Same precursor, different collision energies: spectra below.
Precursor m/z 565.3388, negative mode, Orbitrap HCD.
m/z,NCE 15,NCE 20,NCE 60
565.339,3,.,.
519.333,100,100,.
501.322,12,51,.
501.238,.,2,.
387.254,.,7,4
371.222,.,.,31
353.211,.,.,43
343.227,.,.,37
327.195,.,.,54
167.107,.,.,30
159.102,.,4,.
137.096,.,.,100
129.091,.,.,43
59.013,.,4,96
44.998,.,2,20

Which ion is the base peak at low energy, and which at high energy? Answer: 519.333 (C30H47O7-) and 137.096 (C9H13O-), respectively.
Ion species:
[M+HCOO]-
Exercise: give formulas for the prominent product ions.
519.333 C30H47O7-; 501.322 C30H45O6-; 371.222 C23H31O4-; 353.211 C23H29O3-; 343.227 C22H31O3-; 327.195 C21H27O3-; 167.107 C10H15O2-; 137.096 C9H13O-
Anyone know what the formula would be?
C30H48O7
Class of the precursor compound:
Steroids and steroid derivatives
Record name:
Cucurbitacin IIb
Top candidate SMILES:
CC(C)(O)CCC(=O)C(C)(O)C1C(O)CC2(C)C3CC=C4C(CC(O)C(O)C4(C)C)C3(C)C(=O)CC12C
Which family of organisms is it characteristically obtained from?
Cucurbitaceae
